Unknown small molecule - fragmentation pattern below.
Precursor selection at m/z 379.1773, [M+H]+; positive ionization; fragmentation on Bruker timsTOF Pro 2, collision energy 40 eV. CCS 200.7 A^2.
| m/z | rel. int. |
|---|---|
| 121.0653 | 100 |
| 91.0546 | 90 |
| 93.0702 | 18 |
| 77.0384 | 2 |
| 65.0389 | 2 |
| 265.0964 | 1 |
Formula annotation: C21H22N4O3. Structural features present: amide, methoxy, benzene ring, imidazole. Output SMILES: COc1ccccc1Cn1cnc2cc(C(=O)N3CC(C)(C(N)=O)C3)ccc21. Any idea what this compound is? 1-{1-[(2-methoxyphenyl)methyl]-1H-1,3-benzodiazole-5-carbonyl}-3-methylazetidine-3-carboxamide.
